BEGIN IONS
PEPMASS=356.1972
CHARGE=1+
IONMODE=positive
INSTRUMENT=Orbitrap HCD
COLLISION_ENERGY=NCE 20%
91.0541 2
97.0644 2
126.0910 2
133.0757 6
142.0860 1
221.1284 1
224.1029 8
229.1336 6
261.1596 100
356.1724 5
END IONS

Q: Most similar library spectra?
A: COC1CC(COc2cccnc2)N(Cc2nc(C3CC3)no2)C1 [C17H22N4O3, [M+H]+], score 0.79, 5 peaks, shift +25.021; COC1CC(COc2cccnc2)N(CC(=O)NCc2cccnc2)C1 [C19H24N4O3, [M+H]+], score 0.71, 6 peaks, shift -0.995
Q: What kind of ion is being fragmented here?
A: [M+H]+
Q: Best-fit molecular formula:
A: C20H25N3O3
Q: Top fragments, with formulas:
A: 261.1596 C15H21N2O2+, 229.1336 C14H17N2O+, 133.0757 C8H9N2+
Q: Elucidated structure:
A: COC1CC(COc2cccnc2)N(CC(=O)NCc2ccccc2)C1
